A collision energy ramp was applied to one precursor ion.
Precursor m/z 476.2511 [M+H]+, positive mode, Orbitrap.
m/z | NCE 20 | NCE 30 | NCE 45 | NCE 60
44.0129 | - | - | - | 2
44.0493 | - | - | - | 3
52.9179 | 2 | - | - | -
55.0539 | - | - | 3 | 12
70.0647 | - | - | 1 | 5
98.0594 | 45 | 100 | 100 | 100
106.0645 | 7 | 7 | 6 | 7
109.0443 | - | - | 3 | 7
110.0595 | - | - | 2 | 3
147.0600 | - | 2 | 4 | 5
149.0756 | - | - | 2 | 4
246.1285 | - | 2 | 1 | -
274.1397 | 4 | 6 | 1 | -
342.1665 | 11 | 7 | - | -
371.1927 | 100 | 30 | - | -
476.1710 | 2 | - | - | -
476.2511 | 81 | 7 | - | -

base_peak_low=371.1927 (C22H25F2N2O+); base_peak_high=98.0594 (C5H8NO+)
Assign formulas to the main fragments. 371.1927 C22H25F2N2O+, 342.1665 C21H22F2NO+, 98.0594 C5H8NO+, 55.0539 C4H7+. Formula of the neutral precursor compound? C29H31F2N3O. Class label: Benzene and substituted derivatives / Diphenylmethanes. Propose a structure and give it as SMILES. O=C1NCN(c2ccccc2)C12CCN(CCCC(c1ccc(F)cc1)c1ccc(F)cc1)CC2. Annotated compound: Fluspirilene.
